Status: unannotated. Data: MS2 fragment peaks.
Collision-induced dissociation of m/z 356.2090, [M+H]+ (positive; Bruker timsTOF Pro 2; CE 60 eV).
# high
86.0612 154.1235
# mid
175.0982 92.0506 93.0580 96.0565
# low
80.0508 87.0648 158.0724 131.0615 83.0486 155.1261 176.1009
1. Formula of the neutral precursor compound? C19H25N5O2
2. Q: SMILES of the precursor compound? O=C(Nc1ccn(Cc2ccncc2)n1)C1COCCN1C1CCCC1
